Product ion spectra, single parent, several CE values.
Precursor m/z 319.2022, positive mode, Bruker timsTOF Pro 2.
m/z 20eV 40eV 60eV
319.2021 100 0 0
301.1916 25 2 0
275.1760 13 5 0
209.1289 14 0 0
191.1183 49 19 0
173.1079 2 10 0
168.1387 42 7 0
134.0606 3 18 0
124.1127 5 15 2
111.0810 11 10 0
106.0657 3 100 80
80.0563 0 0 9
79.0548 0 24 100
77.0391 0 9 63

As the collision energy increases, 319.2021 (C18H27N2O3+) gives way to 79.0548 (C6H7+) as the dominant ion.
{"adduct": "[M+H]+", "formula": "C18H26N2O3", "smiles": "O1CCC2(CC1C)CN(C(=O)c1cccc(CC)n1)CC(C)O2"}
